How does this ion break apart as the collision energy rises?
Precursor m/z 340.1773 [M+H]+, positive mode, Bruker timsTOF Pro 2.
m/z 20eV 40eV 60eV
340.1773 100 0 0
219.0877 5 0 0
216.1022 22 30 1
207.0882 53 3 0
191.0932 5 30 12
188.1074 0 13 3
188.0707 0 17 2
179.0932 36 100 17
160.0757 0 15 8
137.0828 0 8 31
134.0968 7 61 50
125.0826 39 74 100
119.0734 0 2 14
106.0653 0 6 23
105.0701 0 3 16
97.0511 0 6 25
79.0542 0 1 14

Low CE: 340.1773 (C18H22N5O2+) most intense. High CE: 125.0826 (C5H9N4+) most intense.
What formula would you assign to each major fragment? 216.1022 C13H14NO2+, 207.0882 C9H11N4O2+, 191.0932 C9H11N4O+, 188.1074 C12H14NO+, 188.0707 C11H10NO2+, 179.0932 C8H11N4O+, 160.0757 C10H10NO+, 137.0828 C6H9N4+
Formula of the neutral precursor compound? C18H21N5O2
Molecular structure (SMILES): CCc1cccc(N2CC(C(=O)N3CCCn4ncnc43)CC2=O)c1
What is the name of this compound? 1-(3-ethylphenyl)-4-{4H,5H,6H,7H-[1,2,4]triazolo[1,5-a]pyrimidine-4-carbonyl}pyrrolidin-2-one
